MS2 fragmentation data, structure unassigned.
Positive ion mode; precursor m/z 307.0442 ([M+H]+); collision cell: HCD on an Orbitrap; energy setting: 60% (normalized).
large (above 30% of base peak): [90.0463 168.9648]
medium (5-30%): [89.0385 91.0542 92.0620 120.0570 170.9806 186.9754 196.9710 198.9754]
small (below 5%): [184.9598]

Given [M+H]+, one obtains M = 307.0442 - 1.0073 = 306.0369 Da.
Allowing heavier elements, C14H15BrN2O fits at +0.5 ppm (RDBE 8).
Observed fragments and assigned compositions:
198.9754 C8H8BrO+, loss of C6H8N2
168.9648 C7H6Br+, loss of C7H10N2O
92.0620 C7H8+, loss of C7H8BrN2O
91.0542 C7H7+, loss of C7H9BrN2O; benzyl/tropylium
90.0463 C7H6+, loss of C7H10BrN2O
This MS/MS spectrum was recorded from c1(CNCc2cc(Br)ccc2OC)ccccn1, which has the formula C14H15BrN2O.
